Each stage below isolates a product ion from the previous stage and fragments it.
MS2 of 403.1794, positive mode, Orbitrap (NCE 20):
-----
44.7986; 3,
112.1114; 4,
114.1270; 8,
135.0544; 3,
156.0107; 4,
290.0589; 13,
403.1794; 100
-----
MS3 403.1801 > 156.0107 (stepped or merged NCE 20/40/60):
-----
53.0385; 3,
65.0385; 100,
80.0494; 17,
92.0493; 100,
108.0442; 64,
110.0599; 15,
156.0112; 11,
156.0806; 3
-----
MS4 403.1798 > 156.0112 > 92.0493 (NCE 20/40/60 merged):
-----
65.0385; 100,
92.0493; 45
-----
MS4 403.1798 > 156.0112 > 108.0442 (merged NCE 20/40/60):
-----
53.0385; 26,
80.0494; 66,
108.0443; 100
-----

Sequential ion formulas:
C20H27N4O3S+ -(C14H21N3O)-> C6H6NO2S+ -(O2S)-> C6H6N+
C20H27N4O3S+ -(C14H21N3O)-> C6H6NO2S+ -(OS)-> C6H6NO+
How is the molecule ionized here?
[M+H]+
What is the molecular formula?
C20H26N4O3S
Which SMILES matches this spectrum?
CC1CC(C)CN(S(=O)(=O)c2ccc(NC(=O)NCc3cccnc3)cc2)C1
